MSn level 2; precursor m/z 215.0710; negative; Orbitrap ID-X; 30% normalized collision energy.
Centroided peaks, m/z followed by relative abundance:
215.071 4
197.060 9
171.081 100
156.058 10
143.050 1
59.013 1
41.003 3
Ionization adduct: [M-H]-
What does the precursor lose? H2O (water) to 197.060, CO2 (carbon dioxide) to 171.081
Suggest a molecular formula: C13H12O3
2D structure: O=C(O)CCc1ccc2ccccc2c1O
